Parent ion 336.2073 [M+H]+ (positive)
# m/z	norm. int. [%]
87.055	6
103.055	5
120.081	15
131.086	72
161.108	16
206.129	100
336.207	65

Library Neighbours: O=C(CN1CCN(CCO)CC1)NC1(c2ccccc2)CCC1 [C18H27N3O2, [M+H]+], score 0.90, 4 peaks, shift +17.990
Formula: C21H25N3O
Fragments: 206.129 C11H16N3O+, 161.108 C10H13N2+, 131.086 C10H11+
Rdbe: 11
Groups: amide, tertiary amine, benzene ring, pyridine, pyrrolidine
Smiles: O=C(CN1CCC(c2ccncc2)C1)NC1(c2ccccc2)CCC1
Instrument: Bruker timsTOF Pro 2
Collision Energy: 20 eV
Ccs: 185.9
